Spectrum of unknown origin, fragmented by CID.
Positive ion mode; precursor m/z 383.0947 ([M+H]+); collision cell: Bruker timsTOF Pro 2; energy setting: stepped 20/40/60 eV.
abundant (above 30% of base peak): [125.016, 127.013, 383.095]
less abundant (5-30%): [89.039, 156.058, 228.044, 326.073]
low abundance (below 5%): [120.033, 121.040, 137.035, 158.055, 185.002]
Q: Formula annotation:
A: C16H19ClN4O3S
Q: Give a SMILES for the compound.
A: CN(Cc1cccc(Cl)c1)C(=O)Nc1ccc(S(=O)(=O)N(C)C)cn1
